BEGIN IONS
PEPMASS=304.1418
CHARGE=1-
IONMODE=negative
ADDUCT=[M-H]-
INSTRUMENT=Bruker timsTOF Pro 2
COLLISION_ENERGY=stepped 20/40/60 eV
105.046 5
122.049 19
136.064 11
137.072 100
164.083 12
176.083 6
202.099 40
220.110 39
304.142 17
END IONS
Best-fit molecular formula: C14H19N5O3. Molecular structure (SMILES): CCc1cc(O)nc(CN2CC(O)CC2c2nc(C)no2)n1.
